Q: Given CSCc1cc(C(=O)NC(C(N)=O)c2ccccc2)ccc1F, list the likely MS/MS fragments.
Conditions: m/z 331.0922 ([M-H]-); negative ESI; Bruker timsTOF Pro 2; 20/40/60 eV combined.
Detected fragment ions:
MZ: 109.046 140.010 155.034 240.083 288.087 331.092
rel. int.: 4 8 3 100 33 13
